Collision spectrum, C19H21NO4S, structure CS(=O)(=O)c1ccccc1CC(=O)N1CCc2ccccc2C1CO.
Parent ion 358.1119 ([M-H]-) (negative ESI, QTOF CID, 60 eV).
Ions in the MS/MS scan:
dominant, > 30 %:
78.9865 [CH3O2S-] 91.0565 [C7H7-] 103.0557 [C8H7-] 133.0109 137.0050 155.0164 [C7H7O2S-] 195.0129 [C9H7O3S-]
intermediate, 5–30 %:
63.9632 [O2S-] 107.0497 116.0509 [C8H6N-] 121.0298 123.0266 [C7H7S-] 125.0058 [C6H5OS-] 128.0504 [C9H6N-] 131.0505 [C9H7O-] 142.0641 149.0056 [C8H5OS-] 153.0011 [C7H5O2S-] 154.0080 [C7H6O2S-] 169.0294
